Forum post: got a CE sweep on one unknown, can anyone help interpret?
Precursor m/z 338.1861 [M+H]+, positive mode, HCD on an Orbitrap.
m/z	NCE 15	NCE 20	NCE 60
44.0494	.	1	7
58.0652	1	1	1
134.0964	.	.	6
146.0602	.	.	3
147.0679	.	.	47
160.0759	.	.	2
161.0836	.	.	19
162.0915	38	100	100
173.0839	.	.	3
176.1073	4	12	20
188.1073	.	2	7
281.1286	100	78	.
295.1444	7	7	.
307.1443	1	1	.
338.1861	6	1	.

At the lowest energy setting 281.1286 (C17H17N2O2+) is the base peak; at the highest, 162.0915 (C10H12NO+) is.
Q: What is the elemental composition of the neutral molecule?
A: C20H23N3O2
Q: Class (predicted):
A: Organoheterocyclic compounds > Indoles and derivatives > Pyrroloindoles
Q: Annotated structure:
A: c1(NC(=O)Oc2ccc3c(c2)C2(C)CCN(C)C2N3C)ccccc1
Q: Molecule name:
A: Phenserine
